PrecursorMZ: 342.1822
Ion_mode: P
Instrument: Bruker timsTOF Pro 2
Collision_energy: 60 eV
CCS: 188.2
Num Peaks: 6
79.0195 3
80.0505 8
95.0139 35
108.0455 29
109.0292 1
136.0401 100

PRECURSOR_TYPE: [M+H]+. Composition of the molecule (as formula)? C19H23N3O3. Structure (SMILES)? CCOc1ccccc1N1CCN(C(=O)c2ccc(=O)n(C)c2)CC1. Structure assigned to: 5-[4-(2-ethoxyphenyl)piperazine-1-carbonyl]-1-methyl-1,2-dihydropyridin-2-one.
